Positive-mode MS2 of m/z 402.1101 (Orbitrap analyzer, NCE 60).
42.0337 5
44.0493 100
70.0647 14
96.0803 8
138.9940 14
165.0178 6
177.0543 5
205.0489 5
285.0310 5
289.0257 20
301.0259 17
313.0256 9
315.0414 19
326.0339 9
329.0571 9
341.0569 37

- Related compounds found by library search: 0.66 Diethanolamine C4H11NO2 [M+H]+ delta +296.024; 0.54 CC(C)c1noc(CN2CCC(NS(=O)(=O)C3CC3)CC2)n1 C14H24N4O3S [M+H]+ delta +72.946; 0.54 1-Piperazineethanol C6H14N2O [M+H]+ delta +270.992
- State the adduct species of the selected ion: [M+H]+
- Which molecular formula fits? C21H20ClNO5
- From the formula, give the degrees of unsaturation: 12
- Compound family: Flavones
- What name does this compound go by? riviciclib
- Give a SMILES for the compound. CN1CCC(c2c(O)cc(O)c3c(=O)cc(-c4ccccc4Cl)oc23)C1CO
